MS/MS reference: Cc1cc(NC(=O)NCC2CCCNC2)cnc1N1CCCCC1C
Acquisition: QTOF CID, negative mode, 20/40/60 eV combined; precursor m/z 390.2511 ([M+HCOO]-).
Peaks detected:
121.0648:7%
147.0801:15%
204.1499:87% C12H18N3-
344.2451:100% C19H30N5O-
Ion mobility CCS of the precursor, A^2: 211.2
